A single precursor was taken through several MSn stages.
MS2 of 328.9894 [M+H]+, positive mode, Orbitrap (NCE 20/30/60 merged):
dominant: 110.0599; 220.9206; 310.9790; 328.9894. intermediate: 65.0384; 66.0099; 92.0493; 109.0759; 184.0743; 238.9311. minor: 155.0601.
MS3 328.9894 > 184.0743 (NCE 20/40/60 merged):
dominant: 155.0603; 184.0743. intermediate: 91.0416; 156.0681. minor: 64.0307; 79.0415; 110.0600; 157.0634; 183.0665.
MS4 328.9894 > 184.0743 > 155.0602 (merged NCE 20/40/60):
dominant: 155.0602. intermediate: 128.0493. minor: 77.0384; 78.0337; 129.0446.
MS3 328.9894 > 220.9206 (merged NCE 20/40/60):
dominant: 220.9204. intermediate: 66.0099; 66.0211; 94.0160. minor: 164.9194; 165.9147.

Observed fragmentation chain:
C10H10IN4O+ -(H2IO)-> C10H8N4+ -(HN2)-> C10H7N2+
C10H10IN4O+ -(C6H8N2)-> C4H2IN2O+
Which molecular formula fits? C10H9IN4O. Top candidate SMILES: O=C(NCc1ccccn1)c1[nH]ncc1I.
